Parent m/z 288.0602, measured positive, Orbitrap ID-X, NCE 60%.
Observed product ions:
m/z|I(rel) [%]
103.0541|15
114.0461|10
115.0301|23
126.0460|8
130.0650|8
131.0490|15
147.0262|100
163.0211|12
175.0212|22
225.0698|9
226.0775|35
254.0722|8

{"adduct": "[M+H-H2O]+", "neutral_mass": "305.0634", "precursor_ion": "C14H11FN3OS+", "fragments": "175.0212 C10H7OS+; 163.0211 C9H7OS+; 147.0262 C9H7S+; 126.0460 C5H5FN3+; 114.0461 C4H5FN3+", "formula": "C14H12FN3O2S", "rdbe": "10", "groups": "alcohol; aniline nitrogen; furan; thiophene; pyrimidine; aryl fluoride", "smiles": "OC(CNc1ncc(F)cn1)c1ccc(-c2ccco2)s1"}
